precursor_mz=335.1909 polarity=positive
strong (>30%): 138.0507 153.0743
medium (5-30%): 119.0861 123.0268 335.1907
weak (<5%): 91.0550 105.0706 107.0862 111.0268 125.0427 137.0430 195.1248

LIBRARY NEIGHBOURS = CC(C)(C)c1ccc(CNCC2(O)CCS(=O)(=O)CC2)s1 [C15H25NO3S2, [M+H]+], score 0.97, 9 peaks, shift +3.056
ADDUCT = [M+H]+
FORMULA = C17H26N4OS
SMILES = CCn1cnnc1C1CN(Cc2ccc(C(C)(C)C)s2)CCO1
INSTRUMENT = Bruker timsTOF Pro 2
COLLISION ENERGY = stepped 20/40/60 eV
CCS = 182.0
